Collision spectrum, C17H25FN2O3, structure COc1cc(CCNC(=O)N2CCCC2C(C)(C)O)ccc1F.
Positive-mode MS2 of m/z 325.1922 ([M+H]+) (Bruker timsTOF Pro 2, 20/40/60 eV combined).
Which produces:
(84.0811 0.11) "C5H10N+",(95.0861 0.04) "C7H11+",(96.0814 0.10) "C6H10N+"
(97.0891 0.12) "C6H11N+",(112.1129 1.00) "C7H14N+",(138.0920 0.03)
(307.1822 0.42) "C17H24FN2O2+",(325.1924 0.03) "C17H26FN2O3+"
CCS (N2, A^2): 170.1
